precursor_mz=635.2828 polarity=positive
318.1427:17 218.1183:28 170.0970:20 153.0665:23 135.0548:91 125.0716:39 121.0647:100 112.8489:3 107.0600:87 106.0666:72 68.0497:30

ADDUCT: [2M+H]+
FORMULA: C16H19N3O4
GROUPS: amide; benzene ring; pyrazole
NAME: 2-(4-methylphenoxy)-N-[(3S,4S)-4-(1H-pyrazol-4-yloxy)oxolan-3-yl]acetamide
SMILES: Cc1ccc(OCC(=O)NC2COCC2Oc2cn[nH]c2)cc1
INSTRUMENT: Bruker timsTOF Pro 2
COLLISION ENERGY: 60 eV
CCS: 243.2
